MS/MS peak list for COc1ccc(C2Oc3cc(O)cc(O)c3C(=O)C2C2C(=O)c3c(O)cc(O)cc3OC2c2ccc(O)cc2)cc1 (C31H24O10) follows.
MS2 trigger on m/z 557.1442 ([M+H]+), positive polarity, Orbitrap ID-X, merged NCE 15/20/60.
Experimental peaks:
107.0489	3	C7H7O+
121.0647	7	C8H9O+
153.0183	100	C7H5O4+
213.0915	3	C14H13O2+
245.0817	3	C14H13O4+
405.1344	5	C24H21O6+
431.1146	5	C25H19O7+
557.1483	3	C31H25O10+
